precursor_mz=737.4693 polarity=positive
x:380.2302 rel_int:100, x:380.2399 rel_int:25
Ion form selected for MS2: [2M+Na]+. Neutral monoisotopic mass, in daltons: 357.2416. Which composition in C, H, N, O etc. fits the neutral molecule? C21H31N3O2. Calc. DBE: 8. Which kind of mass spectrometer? Bruker timsTOF Pro 2. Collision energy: 20 eV. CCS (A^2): 274.4.
